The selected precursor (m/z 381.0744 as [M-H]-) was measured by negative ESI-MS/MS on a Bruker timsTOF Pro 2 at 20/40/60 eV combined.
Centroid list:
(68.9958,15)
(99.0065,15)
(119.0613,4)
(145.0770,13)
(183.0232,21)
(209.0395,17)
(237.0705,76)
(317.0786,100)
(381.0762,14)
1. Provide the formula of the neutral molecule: C14H17F3N2O5S
2. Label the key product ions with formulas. 183.0232 C7H7N2O2S-, 99.0065 C2H2F3O-, 68.9958 CF3-
3. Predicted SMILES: NS(=O)(=O)c1ccc(N2CCCC(OCC(F)(F)F)C2)c(C(=O)O)c1
4. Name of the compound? 5-sulfamoyl-2-[3-(2,2,2-trifluoroethoxy)piperidin-1-yl]benzoic acid
